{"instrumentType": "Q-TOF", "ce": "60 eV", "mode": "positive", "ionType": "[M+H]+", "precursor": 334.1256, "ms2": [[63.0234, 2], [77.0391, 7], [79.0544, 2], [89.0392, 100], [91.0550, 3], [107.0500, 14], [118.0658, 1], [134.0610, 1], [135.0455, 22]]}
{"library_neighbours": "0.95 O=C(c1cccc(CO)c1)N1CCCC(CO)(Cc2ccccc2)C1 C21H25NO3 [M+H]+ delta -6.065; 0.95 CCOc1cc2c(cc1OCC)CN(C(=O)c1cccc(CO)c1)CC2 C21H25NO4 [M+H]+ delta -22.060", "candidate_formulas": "C13H23N3O3S2 (+0.7 ppm), C9H19F3N5O3P (+1.7 ppm), C18H17F2NO3 (+2.0 ppm), C13H15F4N5O (-8.9 ppm), C9H21ClFN5O5 (-9.6 ppm); 61 CHNOPSFCl formulas within 10 ppm", "formula": "C18H17F2NO3", "fragments": "77.0391 C6H5+", "smiles": "O=C(c1cccc(CO)c1)N1CC(O)CC1c1cc(F)ccc1F"}
